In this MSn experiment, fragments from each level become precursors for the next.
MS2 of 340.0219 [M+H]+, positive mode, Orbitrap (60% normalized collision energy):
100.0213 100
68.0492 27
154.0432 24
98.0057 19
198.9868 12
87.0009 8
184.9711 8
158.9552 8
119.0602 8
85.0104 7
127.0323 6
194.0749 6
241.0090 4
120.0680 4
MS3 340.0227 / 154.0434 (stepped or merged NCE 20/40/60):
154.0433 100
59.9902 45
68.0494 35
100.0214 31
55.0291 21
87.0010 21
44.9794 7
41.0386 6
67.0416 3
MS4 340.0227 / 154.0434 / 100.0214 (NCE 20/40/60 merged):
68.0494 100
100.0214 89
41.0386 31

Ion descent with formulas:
C12H15BrN5S+, minus C6H7BrN2 gives C6H8N3S+, minus C2H2N2 gives C4H6NS+
Question: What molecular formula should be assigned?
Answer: C12H14BrN5S
Question: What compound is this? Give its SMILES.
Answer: n1(CC2CN(c3nc(C4CC4)ns3)C2)cc(Br)cn1
